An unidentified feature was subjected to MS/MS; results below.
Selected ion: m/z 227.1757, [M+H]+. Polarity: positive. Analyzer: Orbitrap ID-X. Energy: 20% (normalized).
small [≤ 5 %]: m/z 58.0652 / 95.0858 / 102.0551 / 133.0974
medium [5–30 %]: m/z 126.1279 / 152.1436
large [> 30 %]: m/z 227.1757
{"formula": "C12H22N2O2", "smiles": "CN1CCN(CC(=O)O)C2(CCCCC2)C1"}
